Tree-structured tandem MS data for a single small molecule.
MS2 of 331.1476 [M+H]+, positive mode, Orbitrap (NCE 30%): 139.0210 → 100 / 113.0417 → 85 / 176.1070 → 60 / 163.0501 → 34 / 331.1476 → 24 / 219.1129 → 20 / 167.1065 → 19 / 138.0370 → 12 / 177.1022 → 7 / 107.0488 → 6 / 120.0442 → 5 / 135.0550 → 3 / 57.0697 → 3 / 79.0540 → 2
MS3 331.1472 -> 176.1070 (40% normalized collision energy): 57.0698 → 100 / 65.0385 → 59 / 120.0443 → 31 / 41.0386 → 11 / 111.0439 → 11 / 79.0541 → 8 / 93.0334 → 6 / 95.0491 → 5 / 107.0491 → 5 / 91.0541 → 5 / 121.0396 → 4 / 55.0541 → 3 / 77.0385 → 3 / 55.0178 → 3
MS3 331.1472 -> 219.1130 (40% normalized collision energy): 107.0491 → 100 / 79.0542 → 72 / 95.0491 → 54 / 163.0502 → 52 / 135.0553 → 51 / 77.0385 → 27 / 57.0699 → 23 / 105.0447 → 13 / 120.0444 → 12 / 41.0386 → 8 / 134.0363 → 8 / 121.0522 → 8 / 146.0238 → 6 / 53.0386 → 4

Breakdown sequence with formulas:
C18H23N2O2S+ -(C7H9NOS)-> C11H14NO+
C18H23N2O2S+ -(C6H8S)-> C12H15N2O2+
- Formula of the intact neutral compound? C18H22N2O2S
- Annotated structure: CCCCOc1cccc(C=NNC(=O)c2csc(C)c2C)c1
